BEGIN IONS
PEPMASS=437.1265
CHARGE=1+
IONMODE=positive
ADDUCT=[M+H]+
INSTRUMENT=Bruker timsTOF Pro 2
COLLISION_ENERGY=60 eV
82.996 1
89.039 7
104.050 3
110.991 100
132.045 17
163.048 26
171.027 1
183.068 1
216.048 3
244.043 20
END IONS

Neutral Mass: 436.1181
Precursor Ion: C20H20F3N4O2S+
Formula: C20H19F3N4O2S
Smiles: CN(Cc1nccn1CC(F)(F)F)C(=O)c1ccc(CNC(=O)c2cccs2)cc1
